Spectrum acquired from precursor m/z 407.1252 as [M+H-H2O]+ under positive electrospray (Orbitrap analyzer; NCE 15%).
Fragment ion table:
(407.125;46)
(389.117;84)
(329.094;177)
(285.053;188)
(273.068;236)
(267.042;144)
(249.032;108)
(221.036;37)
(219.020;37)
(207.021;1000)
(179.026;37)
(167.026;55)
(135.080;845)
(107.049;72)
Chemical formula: C21H25ClO7. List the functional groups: alcohol; benzene ring; aryl chloride. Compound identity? Dapagliflozin impurity. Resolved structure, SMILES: CCOc1ccc(Cc2cc(C3(O)OC(CO)C(O)C(O)C3O)ccc2Cl)cc1.
